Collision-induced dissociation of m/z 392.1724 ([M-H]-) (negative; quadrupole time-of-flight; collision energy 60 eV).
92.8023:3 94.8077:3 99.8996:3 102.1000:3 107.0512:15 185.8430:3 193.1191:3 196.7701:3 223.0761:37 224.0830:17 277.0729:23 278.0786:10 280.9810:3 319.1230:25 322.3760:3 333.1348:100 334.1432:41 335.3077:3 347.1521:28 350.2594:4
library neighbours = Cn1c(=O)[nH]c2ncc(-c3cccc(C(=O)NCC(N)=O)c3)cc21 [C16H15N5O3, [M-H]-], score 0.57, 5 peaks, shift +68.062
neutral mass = 393.1801
formula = C21H23N5O3
smiles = Cn1c(=O)[nH]c2ncc(-c3cccc(C(=O)N4CCCC(CC(N)=O)C4)c3)cc21
